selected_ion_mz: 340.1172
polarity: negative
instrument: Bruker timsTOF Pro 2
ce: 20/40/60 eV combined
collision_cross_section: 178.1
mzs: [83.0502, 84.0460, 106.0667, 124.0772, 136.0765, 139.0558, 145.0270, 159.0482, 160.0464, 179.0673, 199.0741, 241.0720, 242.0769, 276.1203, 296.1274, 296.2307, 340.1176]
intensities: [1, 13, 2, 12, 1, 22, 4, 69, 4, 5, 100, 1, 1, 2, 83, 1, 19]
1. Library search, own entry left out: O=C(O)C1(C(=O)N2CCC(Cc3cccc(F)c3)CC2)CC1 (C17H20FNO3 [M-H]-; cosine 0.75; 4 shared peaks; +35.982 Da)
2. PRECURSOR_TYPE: [M-H]-
3. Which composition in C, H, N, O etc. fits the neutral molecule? C17H18F3NO3
4. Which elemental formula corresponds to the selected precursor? C17H17F3NO3-
5. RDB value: 8
6. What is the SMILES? O=C(O)C1(C(=O)N2CCCC(c3cccc(C(F)(F)F)c3)C2)CC1
7. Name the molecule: 1-{3-[3-(trifluoromethyl)phenyl]piperidine-1-carbonyl}cyclopropane-1-carboxylic acid
